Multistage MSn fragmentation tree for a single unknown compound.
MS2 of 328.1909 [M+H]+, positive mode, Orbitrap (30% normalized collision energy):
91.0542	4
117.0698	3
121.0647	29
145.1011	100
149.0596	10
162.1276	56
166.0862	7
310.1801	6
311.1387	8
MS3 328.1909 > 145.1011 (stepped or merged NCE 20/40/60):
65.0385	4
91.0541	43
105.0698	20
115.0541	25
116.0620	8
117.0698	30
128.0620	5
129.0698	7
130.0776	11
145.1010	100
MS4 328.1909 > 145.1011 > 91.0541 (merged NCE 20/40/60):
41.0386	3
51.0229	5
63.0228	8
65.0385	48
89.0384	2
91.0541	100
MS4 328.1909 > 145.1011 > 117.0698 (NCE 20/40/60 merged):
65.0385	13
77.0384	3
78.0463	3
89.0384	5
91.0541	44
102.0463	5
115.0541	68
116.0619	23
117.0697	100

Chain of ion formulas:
C20H26NO3+ -(C9H13NO3)-> C11H13+ -(C4H6)-> C7H7+
C20H26NO3+ -(C9H13NO3)-> C11H13+ -(C2H4)-> C9H9+
FORMULA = C20H25NO3
SMILES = COc1cccc(CC(=O)NCC(C)(O)CCc2ccccc2)c1
